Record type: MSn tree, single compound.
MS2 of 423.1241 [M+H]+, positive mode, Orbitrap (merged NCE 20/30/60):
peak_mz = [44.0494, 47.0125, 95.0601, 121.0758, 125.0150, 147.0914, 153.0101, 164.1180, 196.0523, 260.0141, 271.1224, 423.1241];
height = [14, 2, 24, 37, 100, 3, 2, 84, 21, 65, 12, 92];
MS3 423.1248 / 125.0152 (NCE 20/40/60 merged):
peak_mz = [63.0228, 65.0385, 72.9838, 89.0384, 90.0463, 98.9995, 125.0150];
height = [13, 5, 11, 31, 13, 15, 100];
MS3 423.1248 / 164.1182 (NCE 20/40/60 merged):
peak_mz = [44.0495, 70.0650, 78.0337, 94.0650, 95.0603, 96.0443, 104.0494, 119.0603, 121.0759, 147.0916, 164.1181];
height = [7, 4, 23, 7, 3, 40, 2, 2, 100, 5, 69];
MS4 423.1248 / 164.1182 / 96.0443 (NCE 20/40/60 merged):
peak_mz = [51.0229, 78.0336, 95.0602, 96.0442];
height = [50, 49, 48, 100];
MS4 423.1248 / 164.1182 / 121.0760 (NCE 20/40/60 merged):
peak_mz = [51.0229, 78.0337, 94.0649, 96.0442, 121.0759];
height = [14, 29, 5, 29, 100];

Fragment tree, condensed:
C19H24ClN4O3S+, minus C12H18N4O3S gives C7H6Cl+
C19H24ClN4O3S+, minus C10H10ClNO3S gives C9H14N3+, minus C2H5N gives C7H9N2+
1. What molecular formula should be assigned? C19H23ClN4O3S
2. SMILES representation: O=C(Cc1ccccc1Cl)NCCS(=O)(=O)N1CCN(c2ccccn2)CC1
